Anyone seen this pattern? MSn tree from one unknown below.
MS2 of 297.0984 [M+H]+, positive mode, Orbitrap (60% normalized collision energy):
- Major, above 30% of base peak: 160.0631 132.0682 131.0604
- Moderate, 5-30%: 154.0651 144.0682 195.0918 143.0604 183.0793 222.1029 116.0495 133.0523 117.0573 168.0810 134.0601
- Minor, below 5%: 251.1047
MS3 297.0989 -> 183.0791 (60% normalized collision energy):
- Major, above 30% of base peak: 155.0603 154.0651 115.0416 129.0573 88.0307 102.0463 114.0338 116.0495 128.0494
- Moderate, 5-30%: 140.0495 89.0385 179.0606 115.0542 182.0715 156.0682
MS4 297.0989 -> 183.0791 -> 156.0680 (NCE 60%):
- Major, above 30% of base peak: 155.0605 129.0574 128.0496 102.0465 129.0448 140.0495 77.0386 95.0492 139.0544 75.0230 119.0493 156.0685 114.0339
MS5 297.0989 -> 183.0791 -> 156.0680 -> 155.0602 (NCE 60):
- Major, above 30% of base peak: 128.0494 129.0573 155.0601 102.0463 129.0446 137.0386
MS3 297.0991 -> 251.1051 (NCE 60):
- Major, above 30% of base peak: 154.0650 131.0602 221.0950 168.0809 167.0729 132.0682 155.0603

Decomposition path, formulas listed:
C15H13N4O3+ -(NO2)-> C15H13N3O+
FORMULA: C15H12N4O3
SMILES: Cc1cc([N+](=O)[O-])cnc1Oc1ccc(-n2cccn2)cc1
NAME: 3-methyl-5-nitro-2-[4-(1H-pyrazol-1-yl)phenoxy]pyridine
